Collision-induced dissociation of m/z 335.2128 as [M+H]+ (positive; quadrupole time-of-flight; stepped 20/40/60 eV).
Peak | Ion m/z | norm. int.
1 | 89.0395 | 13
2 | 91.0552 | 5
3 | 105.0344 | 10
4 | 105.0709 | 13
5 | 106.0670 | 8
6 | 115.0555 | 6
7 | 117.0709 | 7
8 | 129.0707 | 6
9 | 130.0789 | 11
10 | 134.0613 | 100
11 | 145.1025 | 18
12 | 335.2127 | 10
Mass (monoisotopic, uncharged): 334.2045. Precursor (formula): C22H27N2O+. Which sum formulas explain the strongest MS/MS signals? 145.1025 C11H13+, 134.0613 C8H8NO+, 130.0789 C10H10+, 105.0709 C8H9+, 89.0395 C7H5+. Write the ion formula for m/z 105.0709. C8H9+. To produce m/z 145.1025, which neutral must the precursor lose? C11H14N2O. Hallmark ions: 105.0344 = benzoyl, 91.0552 = benzyl/tropylium. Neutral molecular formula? C22H26N2O. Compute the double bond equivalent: 11. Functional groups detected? amide; primary amine; benzene ring. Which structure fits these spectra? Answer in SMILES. Cc1ccccc1C1CC(N(C(=O)c2ccc(CN)cc2)C2CC2)C1. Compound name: 4-(aminomethyl)-N-cyclopropyl-N-[3-(2-methylphenyl)cyclobutyl]benzamide.
